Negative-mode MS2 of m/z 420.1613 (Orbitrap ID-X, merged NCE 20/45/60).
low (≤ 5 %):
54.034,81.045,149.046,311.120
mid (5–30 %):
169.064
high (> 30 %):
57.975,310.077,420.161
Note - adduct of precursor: [M-H]-. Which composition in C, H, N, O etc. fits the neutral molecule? C21H23N7OS. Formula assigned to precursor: C21H22N7OS-. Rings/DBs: 14. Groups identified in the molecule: amide; benzene ring; piperidine; imidazole; pyrazole. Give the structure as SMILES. Cc1cccc(-c2nc3sc(N4CCCCC4)nn3c2NC(=O)c2ccnn2C)c1.
